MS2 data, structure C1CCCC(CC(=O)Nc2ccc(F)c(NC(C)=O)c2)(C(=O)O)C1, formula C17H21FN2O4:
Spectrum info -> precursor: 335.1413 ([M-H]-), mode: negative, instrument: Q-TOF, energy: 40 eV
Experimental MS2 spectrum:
95.086 27 [C7H11-] / 104.037 81 / 105.045 23 [C6H5N2-] / 123.082 31 [C8H11O-] / 125.052 536 [C6H6FN2-] / 147.056 363 [C8H7N2O-] / 167.063 1000 [C8H8FN2O-] / 249.140 40 [C14H18FN2O-] / 271.145 135 [C16H19N2O2-] / 275.119 94 [C15H16FN2O2-] / 291.153 29 [C16H20FN2O2-] / 297.123 35 [C17H17N2O3-] / 317.132 37 [C17H18FN2O3-]
Ion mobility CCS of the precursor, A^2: 181.7
